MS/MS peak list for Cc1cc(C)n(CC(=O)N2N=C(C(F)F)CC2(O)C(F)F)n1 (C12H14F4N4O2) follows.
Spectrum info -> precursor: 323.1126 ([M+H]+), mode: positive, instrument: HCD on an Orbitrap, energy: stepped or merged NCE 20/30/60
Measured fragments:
42.0336=2  68.0491=7  79.0538=5  82.0647=6  83.9898=17
97.0756=5  109.0756=100  136.0865=3  137.0706=10  153.0477=2
247.0762=12  323.1123=52
